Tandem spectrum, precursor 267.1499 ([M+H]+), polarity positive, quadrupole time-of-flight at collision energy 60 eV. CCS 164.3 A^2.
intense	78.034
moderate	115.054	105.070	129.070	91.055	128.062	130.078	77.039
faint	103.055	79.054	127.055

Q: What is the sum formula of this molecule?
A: C17H18N2O
Q: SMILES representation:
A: Cc1ccccc1C1CCN(C(=O)c2ccccn2)C1
